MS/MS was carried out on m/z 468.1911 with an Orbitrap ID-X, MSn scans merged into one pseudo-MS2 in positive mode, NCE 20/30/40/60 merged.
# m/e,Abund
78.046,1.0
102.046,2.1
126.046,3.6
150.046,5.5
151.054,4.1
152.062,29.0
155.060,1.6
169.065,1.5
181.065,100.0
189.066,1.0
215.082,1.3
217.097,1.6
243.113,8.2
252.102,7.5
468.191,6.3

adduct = [M+H]+
neutral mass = 467.1845
formula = C28H25N3O4
fragments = 252.102 C16H14NO2+, 243.113 C14H15N2O2+, 181.065 C13H9O+, 152.062 C12H8+, 150.046 C12H6+
smiles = C(CNC(=O)C1c2ccccc2Oc2ccccc21)n1nc(-c2ccc(OCC)cc2)ccc1=O
